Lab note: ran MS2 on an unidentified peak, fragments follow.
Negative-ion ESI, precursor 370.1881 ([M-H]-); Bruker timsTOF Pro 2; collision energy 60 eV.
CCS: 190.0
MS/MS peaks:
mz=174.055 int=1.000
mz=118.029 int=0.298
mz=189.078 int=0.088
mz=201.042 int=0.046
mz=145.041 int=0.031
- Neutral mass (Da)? 371.1957
- formula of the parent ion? C19H24N5O3-
- Key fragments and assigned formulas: 201.042 C9H5N4O2-; 189.078 C9H9N4O-; 145.041 C8H5N2O-
- Fragment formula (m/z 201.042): C9H5N4O2-
- Which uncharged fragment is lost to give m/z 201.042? C10H19NO
- Anyone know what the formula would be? C19H25N5O3
- Sum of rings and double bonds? 10
- Functional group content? amide, methoxy, benzene ring, piperidine
- Assigned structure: COc1ccccc1-c1nnc(NC(=O)CCC2CCN(C(C)=O)CC2)[nH]1
- Compound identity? 3-(1-acetylpiperidin-4-yl)-N-[5-(2-methoxyphenyl)-4H-1,2,4-triazol-3-yl]propanamide
